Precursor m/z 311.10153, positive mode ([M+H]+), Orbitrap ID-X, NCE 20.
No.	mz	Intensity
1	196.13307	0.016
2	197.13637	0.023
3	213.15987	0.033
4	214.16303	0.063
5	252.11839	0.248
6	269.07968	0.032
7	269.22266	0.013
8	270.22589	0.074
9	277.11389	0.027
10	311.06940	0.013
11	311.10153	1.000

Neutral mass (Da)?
310.0940
Best-fit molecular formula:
C18H15FN2S
Formula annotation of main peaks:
252.11839 C17H15FN+
Functional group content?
benzene ring, aryl fluoride
SMILES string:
Fc1ccc(C2NC(=S)NC3=C2CCc2ccccc23)cc1
